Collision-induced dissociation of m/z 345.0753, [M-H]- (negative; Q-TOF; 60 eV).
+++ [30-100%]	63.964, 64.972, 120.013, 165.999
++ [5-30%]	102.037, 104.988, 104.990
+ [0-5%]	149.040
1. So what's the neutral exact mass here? 346.0821
2. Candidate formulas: C15H23O3PS2 (-0.1 ppm), C14H19FN2O3S2 (+1.3 ppm), C12H11ClN10O (+5.8 ppm), C16H20ClFO3S (+5.8 ppm), C8H15F5N2O7 (+7.6 ppm); 108 CHNOPSFCl formulas within 10 ppm
3. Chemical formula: C14H19FN2O3S2
4. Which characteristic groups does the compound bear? amide, sulfonamide, thioether, benzene ring, aryl fluoride
5. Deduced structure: O=C(Cc1ccc(F)cc1)NCCS(=O)(=O)N1CCSCC1
